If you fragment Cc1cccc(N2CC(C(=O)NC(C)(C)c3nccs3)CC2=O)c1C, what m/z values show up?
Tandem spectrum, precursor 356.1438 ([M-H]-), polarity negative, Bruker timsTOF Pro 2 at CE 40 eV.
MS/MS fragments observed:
mz <- c(83.991, 96.046, 97.017, 126.039, 165.013, 179.028, 180.036, 180.048, 202.088, 207.023, 208.031, 223.055)
intensity <- c(100, 4, 16, 2, 4, 2, 3, 3, 8, 9, 22, 75)
label <- c("C3H2NS-", "C5H6NO-", "C4H3NO2-", "C6H8NS-", "C7H5N2OS-", "C8H7N2OS-", "C8H8N2OS-", "C9H10NOS-", "C12H12NO2-", "C9H7N2O2S-", "C9H8N2O2S-", "C10H11N2O2S-")
Collision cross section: 191.6
